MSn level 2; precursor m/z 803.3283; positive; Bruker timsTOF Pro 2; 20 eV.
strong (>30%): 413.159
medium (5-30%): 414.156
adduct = [2M+Na]+
formula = C22H22N4O3
precursor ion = C44H44N8NaO6+
